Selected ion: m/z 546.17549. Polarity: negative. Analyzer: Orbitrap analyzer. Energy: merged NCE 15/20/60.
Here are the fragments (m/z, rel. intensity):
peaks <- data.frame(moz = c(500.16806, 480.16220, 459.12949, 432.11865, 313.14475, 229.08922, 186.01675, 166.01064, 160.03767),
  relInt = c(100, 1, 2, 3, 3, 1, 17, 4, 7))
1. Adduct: [M+HCOO]-
2. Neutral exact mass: 501.1776
3. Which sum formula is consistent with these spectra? C28H22F3N5O
4. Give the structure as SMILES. Cc1ccc(C(=O)Nc2cccc(C(F)(F)F)c2)cc1-c1ccc2c(-c3cnn(C4CC4)c3)n[nH]c2c1
5. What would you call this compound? FGFR1/DDR2 inhibitor 1
